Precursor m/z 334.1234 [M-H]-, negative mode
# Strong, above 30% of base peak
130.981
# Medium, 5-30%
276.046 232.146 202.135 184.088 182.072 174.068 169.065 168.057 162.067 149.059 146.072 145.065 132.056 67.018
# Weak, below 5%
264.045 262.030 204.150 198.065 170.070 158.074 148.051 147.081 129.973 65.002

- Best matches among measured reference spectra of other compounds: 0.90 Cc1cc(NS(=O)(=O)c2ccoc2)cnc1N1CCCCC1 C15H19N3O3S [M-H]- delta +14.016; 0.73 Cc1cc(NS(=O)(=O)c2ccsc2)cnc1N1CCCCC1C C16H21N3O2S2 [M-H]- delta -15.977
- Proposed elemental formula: C16H21N3O3S
- Proposed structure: c1nc(N2CCCCC2C)c(C)cc1NS(=O)(=O)c1ccoc1
- Which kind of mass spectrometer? Bruker timsTOF Pro 2
- Collision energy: 60 eV
- Collision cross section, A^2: 193.7
